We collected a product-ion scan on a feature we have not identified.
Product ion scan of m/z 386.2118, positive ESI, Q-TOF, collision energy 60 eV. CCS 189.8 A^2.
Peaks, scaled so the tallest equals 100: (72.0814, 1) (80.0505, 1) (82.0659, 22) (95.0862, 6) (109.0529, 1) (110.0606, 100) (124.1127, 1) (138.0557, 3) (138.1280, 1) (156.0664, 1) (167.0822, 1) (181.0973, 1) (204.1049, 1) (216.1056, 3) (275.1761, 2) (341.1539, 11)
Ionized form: [M+H]+
Theoretical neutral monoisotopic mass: 385.2035
Q: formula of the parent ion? C18H32N3O4S+
Which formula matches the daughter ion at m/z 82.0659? C5H8N+
Characteristic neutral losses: C2H7N (dimethylamine or ethylamine) to 341.1539
Molecular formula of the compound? C18H31N3O4S
Write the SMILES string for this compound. CN(C)CCN1CC(C(=O)N2CCS(=O)(=O)C3(CCCCC3)C2)CC1=O
Identify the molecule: 4-{1-[2-(dimethylamino)ethyl]-5-oxopyrrolidine-3-carbonyl}-1lambda6-thia-4-azaspiro[5.5]undecane-1,1-dione
